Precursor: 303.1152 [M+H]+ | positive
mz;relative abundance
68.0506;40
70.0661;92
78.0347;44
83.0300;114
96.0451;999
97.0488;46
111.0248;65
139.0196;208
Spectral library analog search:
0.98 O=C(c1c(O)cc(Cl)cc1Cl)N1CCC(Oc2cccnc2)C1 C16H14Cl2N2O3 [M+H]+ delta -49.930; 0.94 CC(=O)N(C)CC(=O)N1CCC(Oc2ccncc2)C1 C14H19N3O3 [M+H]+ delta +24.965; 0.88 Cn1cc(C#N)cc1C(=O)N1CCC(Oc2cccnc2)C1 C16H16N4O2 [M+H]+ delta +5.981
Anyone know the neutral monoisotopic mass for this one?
302.1067
Provide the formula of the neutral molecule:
C16H15FN2O3
Substructures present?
amide, phenol, benzene ring, pyridine, pyrrolidine, aryl fluoride
Can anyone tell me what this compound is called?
5-fluoro-2-[3-(pyridin-3-yloxy)pyrrolidine-1-carbonyl]phenol
Which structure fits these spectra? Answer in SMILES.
c1ccncc1OC1CCN(C(=O)c2ccc(F)cc2O)C1
Instrument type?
Bruker timsTOF Pro 2
CE:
60 eV
CCS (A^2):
165.1
